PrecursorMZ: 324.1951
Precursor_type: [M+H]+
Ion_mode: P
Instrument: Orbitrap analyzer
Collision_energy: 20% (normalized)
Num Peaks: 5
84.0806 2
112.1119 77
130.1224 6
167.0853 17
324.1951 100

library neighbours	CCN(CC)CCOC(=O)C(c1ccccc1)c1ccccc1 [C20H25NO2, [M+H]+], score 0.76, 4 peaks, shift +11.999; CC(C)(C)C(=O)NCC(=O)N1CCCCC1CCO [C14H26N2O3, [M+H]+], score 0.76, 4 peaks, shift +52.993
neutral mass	323.1885
candidate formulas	C13H29N3O4S (-0.2 ppm), C16H26ClN5 (+0.5 ppm), C11H23F2N7O2 (-0.9 ppm), C16H25F4NO (+1.8 ppm), C21H25NO2 (-2.2 ppm); 11 CHNOPSFCl formulas within 5 ppm
formula	C21H25NO2
fragments	167.0853 C13H11+, 130.1224 C7H16NO+, 112.1119 C7H14N+
name	piperidolate
smiles	c1cccc(C(C(=O)OC2CCCN(CC)C2)c2ccccc2)c1
